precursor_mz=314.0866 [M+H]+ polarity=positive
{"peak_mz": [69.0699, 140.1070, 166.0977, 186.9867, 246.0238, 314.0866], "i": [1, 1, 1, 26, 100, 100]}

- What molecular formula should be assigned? C13H20BrN3O
- Give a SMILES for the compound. c1(Br)c(C)nn(CC(=O)N(C)C2CCCC2)c1C
- Instrument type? Orbitrap ID-X
- Which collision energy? NCE 20
